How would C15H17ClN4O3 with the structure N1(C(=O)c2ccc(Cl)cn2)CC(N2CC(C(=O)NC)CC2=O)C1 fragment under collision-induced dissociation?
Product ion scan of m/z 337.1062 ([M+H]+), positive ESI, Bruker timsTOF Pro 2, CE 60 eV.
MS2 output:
m/z 76.019/73 [C5H2N+] 96.081/21 [C6H10N+] 98.061/25 [C5H8NO+] 111.995/1000 [C5H3ClN+] 126.055/89 [C6H8NO2+] 130.006/27 139.990/81 [C6H3ClNO+].
